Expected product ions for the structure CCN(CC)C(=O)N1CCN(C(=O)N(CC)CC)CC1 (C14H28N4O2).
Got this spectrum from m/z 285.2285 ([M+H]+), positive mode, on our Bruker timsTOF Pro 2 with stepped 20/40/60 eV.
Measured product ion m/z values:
72.045 <28>, 100.076 <100>, 212.140 <16>, 285.229 <16>
